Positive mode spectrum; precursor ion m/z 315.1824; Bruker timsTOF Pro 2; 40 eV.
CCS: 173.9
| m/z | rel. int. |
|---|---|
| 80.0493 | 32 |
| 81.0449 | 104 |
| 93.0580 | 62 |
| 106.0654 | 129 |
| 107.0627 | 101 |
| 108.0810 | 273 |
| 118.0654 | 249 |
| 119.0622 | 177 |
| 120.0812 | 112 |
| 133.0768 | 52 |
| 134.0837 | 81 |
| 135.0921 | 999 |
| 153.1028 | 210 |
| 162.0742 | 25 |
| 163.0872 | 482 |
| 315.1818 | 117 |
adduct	[M+H]+
formula	C17H22N4O2
smiles	N(Cc1ccncc1CC)C(=O)C1CCCOC1c1cn[nH]c1
